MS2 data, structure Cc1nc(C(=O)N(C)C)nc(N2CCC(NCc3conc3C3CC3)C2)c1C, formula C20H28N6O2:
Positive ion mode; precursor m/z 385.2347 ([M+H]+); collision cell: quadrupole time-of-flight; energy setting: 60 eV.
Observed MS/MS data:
**Intense (30-100%)** 163.0981 [C8H11N4+]
**Moderate (5-30%)** 70.0652 [C4H8N+] 93.0447 [C5H5N2+] 94.0652 [C6H8N+] 105.0445 [C6H5N2+] 109.0760 [C6H9N2+] 121.0761 [C7H9N2+] 122.0713 [C6H8N3+] 133.0769 [C8H9N2+] 134.0716 [C7H8N3+] 136.0869 [C7H10N3+] 146.0714 [C8H8N3+] 148.0850 [C8H10N3+] 157.0762 [C10H9N2+] 162.0900 [C10H12NO+] 174.1028 [C10H12N3+] 175.1010 191.1292 [C10H15N4+] 219.1246 [C11H15N4O+] 264.1812 [C13H22N5O+]
CCS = 185.0
